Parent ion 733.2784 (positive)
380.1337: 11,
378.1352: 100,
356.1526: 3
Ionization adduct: [2M+Na]+. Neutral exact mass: 355.1453. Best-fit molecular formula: C17H25NO5S. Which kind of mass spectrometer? Bruker timsTOF Pro 2. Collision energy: 20 eV. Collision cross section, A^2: 256.6.
